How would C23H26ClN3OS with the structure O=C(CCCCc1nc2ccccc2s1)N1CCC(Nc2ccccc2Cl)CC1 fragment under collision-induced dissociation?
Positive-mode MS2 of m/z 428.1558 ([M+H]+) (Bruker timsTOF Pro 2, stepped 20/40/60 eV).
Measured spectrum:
Medium (5-30%): m/z 84.0812 [C5H10N+] 148.0225 [C8H6NS+] 149.0298 [C8H7NS+]
Large (>30%): m/z 190.0692 [C11H12NS+] 218.0641 [C12H12NOS+] 428.1571 [C23H27ClN3OS+]
Ion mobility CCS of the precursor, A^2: 209.3
